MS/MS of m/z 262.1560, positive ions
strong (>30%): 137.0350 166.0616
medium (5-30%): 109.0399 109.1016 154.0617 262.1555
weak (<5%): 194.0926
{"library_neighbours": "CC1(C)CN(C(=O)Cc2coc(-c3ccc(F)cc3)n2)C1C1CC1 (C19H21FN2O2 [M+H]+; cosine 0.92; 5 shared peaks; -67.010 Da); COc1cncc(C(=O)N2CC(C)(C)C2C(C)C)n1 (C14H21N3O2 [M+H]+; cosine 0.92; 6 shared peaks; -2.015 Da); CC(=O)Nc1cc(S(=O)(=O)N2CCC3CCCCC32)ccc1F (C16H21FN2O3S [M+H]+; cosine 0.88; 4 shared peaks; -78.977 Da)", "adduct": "[M+H]+", "formula": "C14H19N3O2", "fragments": "166.0616 C7H8N3O2+; 154.0617 C6H8N3O2+; 137.0350 C6H5N2O2+; 109.1016 C8H13+; 109.0399 C5H5N2O+", "groups": "amide, methoxy", "smiles": "COc1cncc(C(=O)N2CC(C)(C)C2C2CC2)n1", "instrument": "Bruker timsTOF Pro 2", "collision_energy": "20 eV"}
